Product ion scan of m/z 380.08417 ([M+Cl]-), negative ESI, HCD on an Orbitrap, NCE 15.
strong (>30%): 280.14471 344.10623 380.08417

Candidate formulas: C17H19N3O3S (+0.2 ppm), C12H26Cl2N3O2P (+2.3 ppm), C10H13F6N7 (+3.2 ppm), C14H26ClF2NS2 (-4.5 ppm), C15H24NO4PS (-4.6 ppm); 36 CHNOPSFCl formulas within 5 ppm
What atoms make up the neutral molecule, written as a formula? C17H19N3O3S
Major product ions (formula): 344.10623 C17H18N3O3S-, 280.14471 C17H18N3O-
Double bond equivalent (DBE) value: 10
Any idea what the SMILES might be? CC(C(=O)Nc1ccc2c(c1)N(C)S(=O)(=O)N2C)c1ccccc1
